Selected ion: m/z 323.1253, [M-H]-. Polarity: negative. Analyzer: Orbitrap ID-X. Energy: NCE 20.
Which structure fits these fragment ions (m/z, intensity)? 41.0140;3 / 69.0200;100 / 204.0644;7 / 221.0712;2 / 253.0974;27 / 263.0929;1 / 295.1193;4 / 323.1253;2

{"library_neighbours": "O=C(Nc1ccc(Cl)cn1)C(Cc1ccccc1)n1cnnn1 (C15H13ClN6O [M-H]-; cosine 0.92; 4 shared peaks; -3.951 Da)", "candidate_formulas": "C13H22F2N2O3S (+2.0 ppm), C8H17F5N6O2 (-2.3 ppm), C16H16N6O2 (-2.8 ppm), C14H25ClO6 (-4.3 ppm); 27 CHNOPSFCl formulas within 5 ppm", "formula": "C16H16N6O2", "fragments": "253.0974 C15H13N2O2-, 69.0200 CHN4-", "smiles": "COc1ncccc1NC(=O)C(Cc1ccccc1)n1cnnn1"}
